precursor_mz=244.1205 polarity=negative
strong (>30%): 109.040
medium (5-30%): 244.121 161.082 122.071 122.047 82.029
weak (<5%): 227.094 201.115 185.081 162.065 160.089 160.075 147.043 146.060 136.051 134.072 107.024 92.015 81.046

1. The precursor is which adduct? [M-H]-
2. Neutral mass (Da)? 245.1277
3. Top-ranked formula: C12H15N5O
4. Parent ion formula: C12H14N5O-
5. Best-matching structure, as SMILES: Cc1cc(NCc2nc(C)cc(=O)[nH]2)nc(C)n1
6. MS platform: Bruker timsTOF Pro 2
7. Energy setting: 40 eV
8. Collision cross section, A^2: 165.7
